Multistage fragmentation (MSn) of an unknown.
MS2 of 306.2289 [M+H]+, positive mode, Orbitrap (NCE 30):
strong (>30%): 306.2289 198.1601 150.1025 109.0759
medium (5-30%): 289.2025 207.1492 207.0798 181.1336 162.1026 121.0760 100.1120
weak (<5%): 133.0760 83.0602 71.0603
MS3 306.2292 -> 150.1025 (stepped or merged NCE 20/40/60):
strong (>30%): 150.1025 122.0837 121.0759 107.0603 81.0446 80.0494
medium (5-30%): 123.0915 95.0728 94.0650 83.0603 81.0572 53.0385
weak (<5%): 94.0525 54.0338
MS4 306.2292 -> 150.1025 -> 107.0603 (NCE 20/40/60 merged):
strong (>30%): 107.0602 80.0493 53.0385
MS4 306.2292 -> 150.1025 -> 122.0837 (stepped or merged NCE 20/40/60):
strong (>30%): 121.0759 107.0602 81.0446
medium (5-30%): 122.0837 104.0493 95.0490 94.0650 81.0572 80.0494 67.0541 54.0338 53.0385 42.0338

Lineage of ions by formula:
C16H28N5O+ -(C8H16N2O)-> C8H12N3+ -(C2H5N)-> C6H7N2+
C16H28N5O+ -(C8H16N2O)-> C8H12N3+ -(CH2N)-> C7H10N2+
Deduce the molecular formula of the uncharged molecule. C16H27N5O. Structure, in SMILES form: Cn1cncc1C1CN(CC(=O)N2CCCCCC2)CC1N.
